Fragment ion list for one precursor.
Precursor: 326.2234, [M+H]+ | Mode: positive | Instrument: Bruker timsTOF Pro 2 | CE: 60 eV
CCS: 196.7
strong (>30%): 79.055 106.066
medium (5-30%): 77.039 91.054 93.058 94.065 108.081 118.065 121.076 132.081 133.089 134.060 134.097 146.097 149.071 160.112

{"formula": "C20H27N3O", "smiles": "Cc1cnccc1CNC(=O)c1cccc(NC(C)C(C)C)c1C"}
